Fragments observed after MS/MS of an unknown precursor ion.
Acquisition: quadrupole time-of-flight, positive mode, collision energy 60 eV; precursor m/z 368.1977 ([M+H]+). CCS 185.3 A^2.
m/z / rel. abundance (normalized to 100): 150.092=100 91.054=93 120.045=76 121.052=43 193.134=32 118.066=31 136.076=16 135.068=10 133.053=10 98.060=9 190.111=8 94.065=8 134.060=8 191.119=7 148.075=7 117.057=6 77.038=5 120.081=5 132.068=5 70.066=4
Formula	C21H25N3O3
Smiles	O=C(CNC(=O)Cc1ccccc1)N1CCN(c2ccccc2OC)CC1
